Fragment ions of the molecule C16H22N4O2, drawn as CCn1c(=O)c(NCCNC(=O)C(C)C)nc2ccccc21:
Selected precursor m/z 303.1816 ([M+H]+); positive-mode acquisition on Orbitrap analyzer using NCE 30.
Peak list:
114.091 999 C6H12NO+
190.097 196 C10H12N3O+
216.113 128 C12H14N3O+
303.182 107 C16H23N4O2+
233.139 39 C12H17N4O+
63.022 26
232.088 26
285.171 26 C16H21N4O+
